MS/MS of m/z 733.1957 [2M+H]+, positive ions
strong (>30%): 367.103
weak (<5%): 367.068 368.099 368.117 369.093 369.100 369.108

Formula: C19H15FN4OS
Instrument: Bruker timsTOF Pro 2
Collision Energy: 20 eV
Ccs: 244.8
